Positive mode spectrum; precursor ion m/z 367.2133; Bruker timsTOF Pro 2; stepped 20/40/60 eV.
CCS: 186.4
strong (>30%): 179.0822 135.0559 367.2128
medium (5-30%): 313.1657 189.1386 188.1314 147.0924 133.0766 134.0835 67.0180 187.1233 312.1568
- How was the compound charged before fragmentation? [M+H]+
- Formula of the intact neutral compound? C21H26N4O2
- SMILES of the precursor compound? c12ccccc1N(C(=O)c1n[nH]c3c1CC(C)OC3C)CCN2CC1CC1
